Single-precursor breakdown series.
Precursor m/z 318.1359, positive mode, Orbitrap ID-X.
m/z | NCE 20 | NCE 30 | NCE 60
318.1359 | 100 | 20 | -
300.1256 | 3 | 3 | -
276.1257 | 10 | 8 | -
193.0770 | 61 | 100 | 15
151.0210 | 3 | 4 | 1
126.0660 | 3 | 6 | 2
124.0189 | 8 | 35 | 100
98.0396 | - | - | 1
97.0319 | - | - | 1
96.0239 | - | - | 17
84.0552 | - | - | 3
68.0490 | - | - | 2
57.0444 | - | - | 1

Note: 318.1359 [C15H17FN5O2+] is the top peak at low CE, replaced by 124.0189 [C6H3FNO+] once the energy is high.
{"adduct": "[M+H]+", "fragments": "276.1257 C13H15FN5O+; 193.0770 C10H10FN2O+; 124.0189 C6H3FNO+; 96.0239 C5H3FN+", "formula": "C15H16FN5O2", "smiles": "c1(NC(C)=O)cnn(C2CCN(C(=O)c3ccncc3F)C2)c1"}
